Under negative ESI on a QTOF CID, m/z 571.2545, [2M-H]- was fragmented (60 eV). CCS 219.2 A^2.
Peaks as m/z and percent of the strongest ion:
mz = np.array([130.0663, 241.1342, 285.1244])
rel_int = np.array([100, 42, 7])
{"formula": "C16H18N2O3", "precursor_ion": "C32H35N4O6-", "fragments": "285.1244 C16H17N2O3-; 241.1342 C15H17N2O-; 130.0663 C9H8N-", "smiles": "Cn1c(C(=O)N2CCCC(C(=O)O)C2)cc2ccccc21"}
